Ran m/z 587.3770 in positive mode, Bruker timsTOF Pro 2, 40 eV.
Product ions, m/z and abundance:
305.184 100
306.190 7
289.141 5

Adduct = [2M+Na]+
Formula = C15H26N2O3
